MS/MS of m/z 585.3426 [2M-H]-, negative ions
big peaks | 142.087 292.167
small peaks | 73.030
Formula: C15H23N3O3
Fragments: 292.167 C15H22N3O3-; 142.087 C7H12NO2-
Smiles: Cc1nn(C)c(C)c1CC(=O)N(CC(C)C(=O)O)C1CC1
Instrument: Bruker timsTOF Pro 2
Collision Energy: stepped 20/40/60 eV
Ccs: 234.5
